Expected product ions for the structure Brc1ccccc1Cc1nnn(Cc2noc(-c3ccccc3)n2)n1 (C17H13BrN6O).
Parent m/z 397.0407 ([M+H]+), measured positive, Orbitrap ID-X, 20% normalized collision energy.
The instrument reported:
(105.0330 1.00) | (168.9645 0.08) (C7H6Br+) | (177.0653 0.03) | (222.9863 0.12) | (265.9920 0.02) | (397.0408 0.41) (C17H14BrN6O+)
